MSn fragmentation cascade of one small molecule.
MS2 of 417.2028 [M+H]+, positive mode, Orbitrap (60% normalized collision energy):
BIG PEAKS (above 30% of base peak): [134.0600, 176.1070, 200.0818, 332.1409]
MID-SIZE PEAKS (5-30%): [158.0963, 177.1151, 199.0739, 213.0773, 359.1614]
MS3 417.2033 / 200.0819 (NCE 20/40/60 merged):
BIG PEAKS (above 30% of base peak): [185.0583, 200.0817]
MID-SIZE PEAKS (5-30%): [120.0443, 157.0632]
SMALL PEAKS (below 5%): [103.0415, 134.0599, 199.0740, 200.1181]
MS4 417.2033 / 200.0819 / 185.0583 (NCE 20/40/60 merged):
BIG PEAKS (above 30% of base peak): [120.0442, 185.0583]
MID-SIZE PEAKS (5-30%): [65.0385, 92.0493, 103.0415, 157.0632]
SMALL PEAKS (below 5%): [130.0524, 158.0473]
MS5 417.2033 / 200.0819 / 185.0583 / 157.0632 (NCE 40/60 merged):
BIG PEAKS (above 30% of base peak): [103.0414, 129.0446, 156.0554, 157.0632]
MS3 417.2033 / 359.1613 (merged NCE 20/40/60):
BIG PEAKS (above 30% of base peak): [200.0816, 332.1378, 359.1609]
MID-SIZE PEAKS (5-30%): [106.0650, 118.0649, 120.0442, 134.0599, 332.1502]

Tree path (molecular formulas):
C23H25N6O2+, minus C3H6O gives C20H19N6O+
{"formula": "C23H24N6O2", "class": "Phenylpiperidines", "smiles": "CN1c2ccccc2C(=O)Nc2cnc(Nc3ccc(N4CCC(O)CC4)cc3)nc21", "name": "XMD16-5"}
